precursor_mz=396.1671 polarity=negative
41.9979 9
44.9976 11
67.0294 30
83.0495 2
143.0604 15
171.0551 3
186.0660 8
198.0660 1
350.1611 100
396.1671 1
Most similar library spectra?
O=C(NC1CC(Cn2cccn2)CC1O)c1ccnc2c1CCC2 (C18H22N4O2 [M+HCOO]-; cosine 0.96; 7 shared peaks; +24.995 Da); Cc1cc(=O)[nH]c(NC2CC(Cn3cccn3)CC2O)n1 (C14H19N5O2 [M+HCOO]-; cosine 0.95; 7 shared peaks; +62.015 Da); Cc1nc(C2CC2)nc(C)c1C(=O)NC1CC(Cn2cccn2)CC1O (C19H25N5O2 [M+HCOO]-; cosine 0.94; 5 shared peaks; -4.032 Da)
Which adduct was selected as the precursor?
[M+HCOO]-
State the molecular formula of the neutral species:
C19H21N5O2
Which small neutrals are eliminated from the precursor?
CH2O2 (formic acid from the adduct) to 350.1611
Give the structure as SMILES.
O=C(NC1CC(Cn2cccn2)CC1O)c1cccc(-c2ccn[nH]2)c1
Which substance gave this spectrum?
rac-N-[(1R,2R)-2-hydroxy-4-[(1H-pyrazol-1-yl)methyl]cyclopentyl]-3-(1H-pyrazol-3-yl)benzamide
Instrument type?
Orbitrap ID-X
Collision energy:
merged NCE 15/20/60
